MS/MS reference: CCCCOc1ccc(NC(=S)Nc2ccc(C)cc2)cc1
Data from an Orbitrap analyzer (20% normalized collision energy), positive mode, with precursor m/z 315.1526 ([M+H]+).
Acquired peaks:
>30%: [108.081 [C7H10N+] 166.123 [C10H16NO+] 315.153 [C18H23N2OS+]]
5-30%: [110.060 [C6H8NO+] 208.079 [C11H14NOS+]]
<5%: [150.037 [C8H8NS+] 247.088]
